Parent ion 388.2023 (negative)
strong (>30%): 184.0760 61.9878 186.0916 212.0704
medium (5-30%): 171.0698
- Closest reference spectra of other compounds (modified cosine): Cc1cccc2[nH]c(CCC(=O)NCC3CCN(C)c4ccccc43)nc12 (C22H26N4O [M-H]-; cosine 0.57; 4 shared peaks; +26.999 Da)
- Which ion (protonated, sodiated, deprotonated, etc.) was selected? [M-H]-
- Suggest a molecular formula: C24H27N3O2
- Groups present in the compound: amide, tertiary amine, benzene ring, pyridine
- Structure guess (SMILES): Cc1ccc2cc(CCC(=O)NCCN3CCc4ccccc4C3)c(=O)[nH]c2c1
- Best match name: 3-(2-HYDROXY-7-METHYLQUINOLIN-3-YL)-N-[2-(1,2,3,4-TETRAHYDROISOQUINOLIN-2-YL)ETHYL]PROPANAMIDE
- Instrument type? Orbitrap ID-X
- Energy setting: NCE 60%
